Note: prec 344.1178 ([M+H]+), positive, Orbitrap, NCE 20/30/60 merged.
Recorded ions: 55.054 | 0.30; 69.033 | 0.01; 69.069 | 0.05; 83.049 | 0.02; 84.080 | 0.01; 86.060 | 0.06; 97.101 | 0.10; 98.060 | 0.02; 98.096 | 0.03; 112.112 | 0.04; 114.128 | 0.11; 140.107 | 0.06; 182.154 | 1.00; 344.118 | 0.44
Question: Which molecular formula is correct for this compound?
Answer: C17H23Cl2NO2
Question: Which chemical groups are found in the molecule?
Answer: amide; benzene ring; piperidine; aryl chloride
Question: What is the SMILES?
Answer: CC1CC(C)CN(C(=O)CCCOc2ccc(Cl)cc2Cl)C1
